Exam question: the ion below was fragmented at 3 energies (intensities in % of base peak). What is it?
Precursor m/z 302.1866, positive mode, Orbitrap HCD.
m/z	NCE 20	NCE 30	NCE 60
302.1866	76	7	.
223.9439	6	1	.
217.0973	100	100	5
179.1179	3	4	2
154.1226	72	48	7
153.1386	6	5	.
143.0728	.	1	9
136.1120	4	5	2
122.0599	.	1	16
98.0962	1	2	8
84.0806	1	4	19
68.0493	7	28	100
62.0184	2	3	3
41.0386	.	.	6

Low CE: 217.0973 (C12H13N2O2+) most intense. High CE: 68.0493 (C4H6N+) most intense.
1. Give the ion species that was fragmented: [M+H]+
2. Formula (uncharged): C17H23N3O2
3. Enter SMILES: COc1ccc(NC(=O)NCC#CCN2CCCCC2)cc1
